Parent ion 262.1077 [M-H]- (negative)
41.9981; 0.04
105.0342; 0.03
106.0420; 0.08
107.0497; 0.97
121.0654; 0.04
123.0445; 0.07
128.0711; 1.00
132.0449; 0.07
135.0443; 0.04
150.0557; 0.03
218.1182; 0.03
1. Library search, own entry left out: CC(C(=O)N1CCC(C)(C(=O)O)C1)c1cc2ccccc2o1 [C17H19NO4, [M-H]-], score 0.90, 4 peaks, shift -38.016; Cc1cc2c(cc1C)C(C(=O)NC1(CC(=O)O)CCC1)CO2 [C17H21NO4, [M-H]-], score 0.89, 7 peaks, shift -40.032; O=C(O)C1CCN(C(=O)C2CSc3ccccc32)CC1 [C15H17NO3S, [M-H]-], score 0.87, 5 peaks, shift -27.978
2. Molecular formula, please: C14H17NO4
3. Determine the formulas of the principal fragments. 132.0449 C8H6NO-; 128.0711 C6H10NO2-; 123.0445 C7H7O2-; 107.0497 C7H7O-; 106.0420 C7H6O-
4. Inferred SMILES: Cc1ccc(O)c(C(=O)N2CCC(C(=O)O)CC2)c1
5. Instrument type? Orbitrap ID-X
6. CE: NCE 60
